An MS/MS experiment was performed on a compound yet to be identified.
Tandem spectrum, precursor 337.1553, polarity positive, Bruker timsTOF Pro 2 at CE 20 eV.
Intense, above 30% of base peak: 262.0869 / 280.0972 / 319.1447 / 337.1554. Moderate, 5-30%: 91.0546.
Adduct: [M+H]+
Precursor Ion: C20H21N2O3+
Diagnostic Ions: 91.0546 = benzyl/tropylium
Formula: C20H20N2O3
Rdbe: 12
Smiles: CC(O)CNC(=O)c1cn(Cc2ccccc2)c2ccccc2c1=O
Name: 1-benzyl-N-(2-hydroxypropyl)-4-oxo-1,4-dihydroquinoline-3-carboxamide
